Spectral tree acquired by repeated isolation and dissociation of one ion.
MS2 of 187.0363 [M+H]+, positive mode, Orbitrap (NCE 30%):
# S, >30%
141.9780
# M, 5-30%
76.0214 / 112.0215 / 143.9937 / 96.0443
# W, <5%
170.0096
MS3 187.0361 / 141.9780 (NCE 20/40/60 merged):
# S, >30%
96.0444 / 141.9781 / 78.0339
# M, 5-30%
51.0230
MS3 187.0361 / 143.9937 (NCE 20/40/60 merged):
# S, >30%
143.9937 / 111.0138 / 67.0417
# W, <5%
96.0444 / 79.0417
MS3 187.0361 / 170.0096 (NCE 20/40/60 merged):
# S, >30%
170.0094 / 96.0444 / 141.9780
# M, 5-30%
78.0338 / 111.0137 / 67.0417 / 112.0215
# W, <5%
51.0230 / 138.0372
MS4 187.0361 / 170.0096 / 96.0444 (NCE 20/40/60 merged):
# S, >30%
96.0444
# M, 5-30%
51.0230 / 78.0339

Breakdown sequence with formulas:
C7H11N2S2+, minus C2H7N gives C5H4NS2+
C7H11N2S2+, minus C2H5N gives C5H6NS2+
C7H11N2S2+, minus H3N gives C7H8NS2+
Formula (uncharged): C7H10N2S2. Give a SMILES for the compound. NCCSSc1ccccn1. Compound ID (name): 2-(pyridin-2-yldisulfanyl)ethanamine.
